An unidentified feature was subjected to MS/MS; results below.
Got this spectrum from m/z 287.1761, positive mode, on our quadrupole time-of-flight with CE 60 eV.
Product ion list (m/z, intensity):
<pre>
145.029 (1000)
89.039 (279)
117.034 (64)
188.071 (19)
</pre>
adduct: [M+H]+
formula: C17H22N2O2
groups: amide; tertiary amine; benzene ring; piperidine; furan
smiles: CC1CCCCN1CCNC(=O)c1coc2ccccc12
